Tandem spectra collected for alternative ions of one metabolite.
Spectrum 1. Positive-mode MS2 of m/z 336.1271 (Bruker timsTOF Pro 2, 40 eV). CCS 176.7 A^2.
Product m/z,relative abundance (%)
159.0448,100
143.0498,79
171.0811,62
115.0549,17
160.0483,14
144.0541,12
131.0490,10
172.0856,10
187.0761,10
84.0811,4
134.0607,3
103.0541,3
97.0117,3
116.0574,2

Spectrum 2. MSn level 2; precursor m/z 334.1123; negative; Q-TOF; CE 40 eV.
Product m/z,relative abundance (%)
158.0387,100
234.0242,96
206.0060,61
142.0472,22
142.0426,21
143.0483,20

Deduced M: 335.1198 from 336.1271 as [M+H]+, 335.1196 from 334.1123 as [M-H]-.
formula: C17H21NO4S
fragments: from the [M+H]+ precursor, 171.0811 C12H11O+; 143.0498 C10H7O+; 115.0549 C9H7+; 84.0811 C5H10N+
smiles: CCOc1ccc(S(=O)(=O)NCC2CCCO2)c2ccccc12
